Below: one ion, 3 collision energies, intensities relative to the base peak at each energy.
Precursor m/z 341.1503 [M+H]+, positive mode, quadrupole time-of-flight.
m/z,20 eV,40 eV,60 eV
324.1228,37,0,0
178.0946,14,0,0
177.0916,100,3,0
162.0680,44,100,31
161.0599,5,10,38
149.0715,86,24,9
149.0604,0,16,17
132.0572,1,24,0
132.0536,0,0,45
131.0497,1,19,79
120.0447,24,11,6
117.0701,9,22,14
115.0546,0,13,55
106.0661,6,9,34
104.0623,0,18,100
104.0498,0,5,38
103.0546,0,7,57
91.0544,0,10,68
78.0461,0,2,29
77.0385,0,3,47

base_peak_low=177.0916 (C11H13O2+); base_peak_high=104.0623 (C8H8+)
Top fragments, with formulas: 324.1228 C19H18NO4+; 177.0916 C11H13O2+; 162.0680 C10H10O2+; 161.0599 C10H9O2+; 149.0715 C8H9N2O+; 149.0604 C9H9O2+; 132.0572 C9H8O+; 131.0497 C9H7O+. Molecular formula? C19H20N2O4. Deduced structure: C=CCc1ccc(OCC(=O)Nc2cccc(C(N)=O)c2)c(OC)c1.
